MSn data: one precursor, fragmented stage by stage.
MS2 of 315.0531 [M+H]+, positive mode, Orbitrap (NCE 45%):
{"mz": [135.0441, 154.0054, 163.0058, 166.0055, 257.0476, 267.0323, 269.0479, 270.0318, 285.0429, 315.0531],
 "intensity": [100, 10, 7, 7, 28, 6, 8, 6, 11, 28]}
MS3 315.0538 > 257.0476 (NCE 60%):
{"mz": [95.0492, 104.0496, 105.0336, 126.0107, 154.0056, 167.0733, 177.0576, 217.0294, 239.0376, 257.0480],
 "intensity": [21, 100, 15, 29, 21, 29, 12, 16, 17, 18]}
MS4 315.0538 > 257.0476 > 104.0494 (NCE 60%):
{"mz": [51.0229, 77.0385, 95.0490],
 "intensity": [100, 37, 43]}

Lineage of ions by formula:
C16H12ClN2O3+ -(C2H2O2)-> C14H10ClN2O+
Q: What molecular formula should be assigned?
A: C16H11ClN2O3
Q: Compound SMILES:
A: O=c1[nH]c(Cc2cccc3c2OCO3)nc2cc(Cl)ccc12
